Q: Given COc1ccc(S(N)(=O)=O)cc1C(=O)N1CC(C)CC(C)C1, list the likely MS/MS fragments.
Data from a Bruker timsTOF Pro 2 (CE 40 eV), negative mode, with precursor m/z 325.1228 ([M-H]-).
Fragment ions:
325.1242/12 = C15H21N2O4S-
309.0908/4 = C14H17N2O4S-
295.0763/12 = C13H15N2O4S-
246.1382/100
230.1183/12 = C14H16NO2-
197.9855/5 = C7H4NO4S-
170.9995/20 = C6H5NO3S-
148.0405/5 = C8H6NO2-
143.0045/4 = C5H5NO2S-
135.0324/10
107.0370/4
79.9811/7 = H2NO2S-
